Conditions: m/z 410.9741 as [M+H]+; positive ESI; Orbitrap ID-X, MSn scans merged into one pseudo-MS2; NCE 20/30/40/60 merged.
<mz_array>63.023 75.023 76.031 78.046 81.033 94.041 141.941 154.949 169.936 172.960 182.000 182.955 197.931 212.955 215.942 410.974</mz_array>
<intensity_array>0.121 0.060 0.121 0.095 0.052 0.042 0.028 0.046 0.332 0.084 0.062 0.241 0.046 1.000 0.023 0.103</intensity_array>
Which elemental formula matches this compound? C16H12BrClN2O4. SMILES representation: COc1ccc(Br)cc1C(=O)NN=Cc1cc2c(cc1Cl)OCO2.
